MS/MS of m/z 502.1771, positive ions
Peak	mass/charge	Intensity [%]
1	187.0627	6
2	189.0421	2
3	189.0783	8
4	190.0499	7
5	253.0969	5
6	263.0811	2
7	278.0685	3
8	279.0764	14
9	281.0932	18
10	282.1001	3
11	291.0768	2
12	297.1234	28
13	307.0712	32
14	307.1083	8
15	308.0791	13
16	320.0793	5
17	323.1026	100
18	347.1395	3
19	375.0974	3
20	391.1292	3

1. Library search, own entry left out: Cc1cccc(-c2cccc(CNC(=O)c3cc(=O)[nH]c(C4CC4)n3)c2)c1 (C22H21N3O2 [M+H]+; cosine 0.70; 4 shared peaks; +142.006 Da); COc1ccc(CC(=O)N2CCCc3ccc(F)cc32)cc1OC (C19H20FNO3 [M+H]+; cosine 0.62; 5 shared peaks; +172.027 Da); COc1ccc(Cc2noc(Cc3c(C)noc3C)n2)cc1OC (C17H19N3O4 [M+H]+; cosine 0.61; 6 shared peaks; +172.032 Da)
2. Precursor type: [M+H]+
3. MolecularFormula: C28H24FN3O5
4. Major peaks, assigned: 323.1026 C18H15N2O4+, 307.0712 C17H11N2O4+, 297.1234 C17H17N2O3+
5. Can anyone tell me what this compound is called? Cabozantinib
6. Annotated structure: COc1cc2nccc(Oc3ccc(NC(=O)C4(C(=O)Nc5ccc(F)cc5)CC4)cc3)c2cc1OC
7. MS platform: Orbitrap ID-X
8. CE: NCE 60%
